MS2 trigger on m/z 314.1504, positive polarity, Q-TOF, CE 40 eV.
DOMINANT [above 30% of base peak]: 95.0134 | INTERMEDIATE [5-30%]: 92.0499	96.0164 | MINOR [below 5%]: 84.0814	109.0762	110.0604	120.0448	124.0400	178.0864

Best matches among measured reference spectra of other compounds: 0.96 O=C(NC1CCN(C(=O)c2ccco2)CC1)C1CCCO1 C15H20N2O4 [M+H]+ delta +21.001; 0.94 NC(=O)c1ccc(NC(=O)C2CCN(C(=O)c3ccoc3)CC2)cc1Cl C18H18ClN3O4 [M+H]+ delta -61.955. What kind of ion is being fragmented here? [M+H]+. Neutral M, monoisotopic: 313.1426. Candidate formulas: C17H19N3O3 (+1.5 ppm), C15H24NO4P (-3.7 ppm), C9H24ClN7OS (-6.5 ppm), C13H25ClFNO4 (-8.0 ppm), C12H25F2N3S2 (-8.5 ppm); 34 CHNOPSFCl formulas within 10 ppm. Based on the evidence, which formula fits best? C17H19N3O3. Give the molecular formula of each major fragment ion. 178.0864 C10H12NO2+; 95.0134 C5H3O2+; 92.0499 C6H6N+. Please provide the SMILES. Cc1cccc(C(=O)NC2CCN(C(=O)c3ccoc3)CC2)n1.
